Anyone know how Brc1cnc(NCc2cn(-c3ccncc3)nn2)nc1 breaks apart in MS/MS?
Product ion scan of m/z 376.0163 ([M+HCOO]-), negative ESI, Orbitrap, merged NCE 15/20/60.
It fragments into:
44.9976 <100.0>
78.9182 <18.2>
171.9503 <71.1>
